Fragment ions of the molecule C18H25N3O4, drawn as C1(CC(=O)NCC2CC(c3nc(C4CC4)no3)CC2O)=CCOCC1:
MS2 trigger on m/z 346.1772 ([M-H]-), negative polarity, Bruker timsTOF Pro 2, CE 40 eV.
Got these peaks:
large, above 30% of base peak at m/z 121.041 [C6H5N2O-] 174.056 [C10H8NO2-] 222.125 [C11H16N3O2-] 222.156.
medium, 5-30% at m/z 108.044 120.047 [C7H6NO-] 135.057 [C7H7N2O-] 205.099 [C11H13N2O2-] 300.155.
small, below 5% at m/z 123.993.
CCS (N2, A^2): 193.9
